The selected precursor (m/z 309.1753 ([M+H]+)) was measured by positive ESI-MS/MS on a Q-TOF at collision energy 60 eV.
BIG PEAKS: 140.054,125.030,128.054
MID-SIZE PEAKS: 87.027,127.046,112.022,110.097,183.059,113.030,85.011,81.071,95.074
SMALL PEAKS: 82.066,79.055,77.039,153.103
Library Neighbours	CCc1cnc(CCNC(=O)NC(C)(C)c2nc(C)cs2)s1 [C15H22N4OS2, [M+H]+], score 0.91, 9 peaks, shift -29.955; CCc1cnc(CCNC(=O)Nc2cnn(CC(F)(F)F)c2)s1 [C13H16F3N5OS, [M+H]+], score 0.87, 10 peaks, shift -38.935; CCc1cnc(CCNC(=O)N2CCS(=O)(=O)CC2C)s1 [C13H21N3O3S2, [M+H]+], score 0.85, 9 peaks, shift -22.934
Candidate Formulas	C10H19F3N8 (-1.5 ppm), C15H24N4OS (+3.1 ppm), C14H26ClFN2O2 (+4.3 ppm); 22 CHNOPSFCl formulas within 10 ppm
Formula	C15H24N4OS
Rdbe	6
Smiles	c1(CCNC(=O)NC2CC23CCNCC3)ncc(CC)s1
